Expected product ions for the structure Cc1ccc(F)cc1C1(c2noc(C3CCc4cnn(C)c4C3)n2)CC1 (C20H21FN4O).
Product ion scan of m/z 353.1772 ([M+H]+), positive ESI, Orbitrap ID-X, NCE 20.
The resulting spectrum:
m/z 135.091 0.46 | 163.086 0.07 | 191.097 0.06 | 353.177 1.00.
